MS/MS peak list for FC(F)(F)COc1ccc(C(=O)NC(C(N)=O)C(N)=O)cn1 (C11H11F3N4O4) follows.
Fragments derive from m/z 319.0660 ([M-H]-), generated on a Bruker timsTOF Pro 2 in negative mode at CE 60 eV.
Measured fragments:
mz_values = { 93.019, 99.007, 121.015 };
intensity_values = { 54, 100, 49 };
assignment = ["", "C2H2F3O-", ""]
